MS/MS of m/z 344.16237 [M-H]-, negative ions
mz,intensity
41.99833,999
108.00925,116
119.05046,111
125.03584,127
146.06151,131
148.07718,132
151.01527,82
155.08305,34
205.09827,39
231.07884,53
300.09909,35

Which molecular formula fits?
C18H23N3O4
Peak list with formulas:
231.07884 C12H11N2O3-, 151.01527 C6H3N2O3-, 148.07718 C9H10NO-, 146.06151 C9H8NO-, 125.03584 C5H5N2O2-, 119.05046 C8H7O-, 108.00925 C5H2NO2-, 41.99833 CNO-
What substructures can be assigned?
amide; imide; phenol; urea; benzene ring
Proposed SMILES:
C(C)C1(CC)NC(=O)N(CC(=O)N2CCc3ccc(O)cc3C2)C1=O
Which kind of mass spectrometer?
Orbitrap ID-X
CE:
60% (normalized)
